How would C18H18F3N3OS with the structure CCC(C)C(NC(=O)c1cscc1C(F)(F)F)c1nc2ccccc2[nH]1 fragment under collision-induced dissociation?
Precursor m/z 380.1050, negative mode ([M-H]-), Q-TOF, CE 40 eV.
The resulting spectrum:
mzs = [80.981, 110.971, 117.045, 130.053, 130.977, 144.057, 150.983, 170.084, 185.109, 200.120, 228.114, 280.029, 283.023, 303.028];
intensities = [6, 3, 9, 2, 10, 3, 97, 4, 100, 5, 5, 4, 2, 3];
annotation = ["C4HS-", "C5FS-", "C7H5N2-", "C8H6N2-", "C5HF2S-", "C8H6N3-", "C5H2F3S-", "", "C12H13N2-", "C12H14N3-", "C13H14N3O-", "", "C14H6FN3OS-", "C14H7F2N3OS-"]
